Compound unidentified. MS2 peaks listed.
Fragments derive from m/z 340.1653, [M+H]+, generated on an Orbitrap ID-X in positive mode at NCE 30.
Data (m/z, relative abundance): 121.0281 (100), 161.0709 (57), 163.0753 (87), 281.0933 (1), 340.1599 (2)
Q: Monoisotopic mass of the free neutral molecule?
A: 339.1583
Q: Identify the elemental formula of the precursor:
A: C19H22N3O3+
Q: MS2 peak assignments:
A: 163.0753 C10H11O2+; 161.0709 C9H9N2O+; 121.0281 C7H5O2+
Q: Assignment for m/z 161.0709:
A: C9H9N2O+
Q: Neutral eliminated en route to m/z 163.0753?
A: C9H11N3O
Q: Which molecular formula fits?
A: C19H21N3O3
Q: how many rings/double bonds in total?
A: 11
Q: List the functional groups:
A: amide, benzene ring, furan, pyrazole
Q: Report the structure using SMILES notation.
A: CC(C)Oc1ccc(C(=O)NCc2cc(-c3ccco3)n(C)n2)cc1
